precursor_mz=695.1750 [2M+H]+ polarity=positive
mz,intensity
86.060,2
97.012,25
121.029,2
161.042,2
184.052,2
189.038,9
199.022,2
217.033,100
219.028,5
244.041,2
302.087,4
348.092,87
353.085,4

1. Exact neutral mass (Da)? 347.0827
2. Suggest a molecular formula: C17H17NO5S
3. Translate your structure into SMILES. c1csc(COc2cccc(C(=O)N3CCOCC3C(=O)O)c2)c1
4. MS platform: Bruker timsTOF Pro 2
5. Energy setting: 20/40/60 eV combined
6. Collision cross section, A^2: 249.9
